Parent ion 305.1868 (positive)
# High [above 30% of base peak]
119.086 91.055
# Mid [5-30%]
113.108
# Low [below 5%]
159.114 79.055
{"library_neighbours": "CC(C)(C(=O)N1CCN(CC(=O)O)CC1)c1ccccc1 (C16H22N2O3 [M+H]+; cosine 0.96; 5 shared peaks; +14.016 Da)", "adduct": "[M+H]+", "formula": "C17H24N2O3", "rdbe": "7", "groups": "carboxylic acid, amide, tertiary amine, benzene ring, piperazine", "smiles": "CC(C(=O)O)N1CCN(C(=O)C(C)(C)c2ccccc2)CC1", "instrument": "Bruker timsTOF Pro 2", "collision_energy": "40 eV", "ccs": "173.1"}
